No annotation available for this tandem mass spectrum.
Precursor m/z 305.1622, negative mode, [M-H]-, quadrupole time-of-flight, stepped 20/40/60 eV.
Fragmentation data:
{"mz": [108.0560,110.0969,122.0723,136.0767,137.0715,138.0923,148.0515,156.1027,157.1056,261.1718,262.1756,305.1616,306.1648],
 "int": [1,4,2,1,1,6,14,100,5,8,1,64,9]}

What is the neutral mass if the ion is [M-H]-? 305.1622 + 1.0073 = 306.1695 Da.
There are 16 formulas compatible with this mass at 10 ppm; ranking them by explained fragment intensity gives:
C15H22N4O3 +0.9 ppm, 90%
C13H27N2O4P -4.5 ppm, 90%
C14H27ClN2O3 -5.0 ppm, 88%
Parsimony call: C15H22N4O3 (+0.9 ppm, RDBE 7) beats C13H27N2O4P, which covers the fragments equally but needs more heteroatom kinds.
Peak-by-peak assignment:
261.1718 C14H21N4O-, loss of carbon dioxide (CO2)
156.1027 C8H14NO2-, loss of C7H7N3O
148.0515 C7H6N3O-, loss of C8H15NO2
138.0923 C8H12NO-, loss of C7H9N3O2
110.0969 C7H12N-, loss of C8H9N3O3
Annotation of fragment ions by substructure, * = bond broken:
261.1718 *CCC1CCCCN1C(=O)Cn1cc(C2CC2)nn1
156.1027 *N1CCCCC1CCC(=O)O
148.0515 *C(=O)Cn1cc(C2CC2)nn1
110.0969 *CCC1CCCCN1*
What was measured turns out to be O=C(O)CCC1CCCCN1C(=O)Cn1cc(C2CC2)nn1, i.e. C15H22N4O3.
